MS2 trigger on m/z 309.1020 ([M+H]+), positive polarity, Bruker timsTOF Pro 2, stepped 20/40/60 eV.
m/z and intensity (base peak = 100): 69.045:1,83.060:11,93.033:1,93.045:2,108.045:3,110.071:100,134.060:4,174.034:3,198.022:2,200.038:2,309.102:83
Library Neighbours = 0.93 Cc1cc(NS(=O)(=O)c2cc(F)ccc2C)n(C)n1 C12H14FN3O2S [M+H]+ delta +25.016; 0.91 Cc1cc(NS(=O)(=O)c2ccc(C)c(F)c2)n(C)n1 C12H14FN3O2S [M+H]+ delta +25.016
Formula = C13H16N4O3S
Precursor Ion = C13H17N4O3S+
Rdbe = 8
Smiles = CC(=O)Nc1ccc(S(=O)(=O)Nc2cc(C)nn2C)cc1
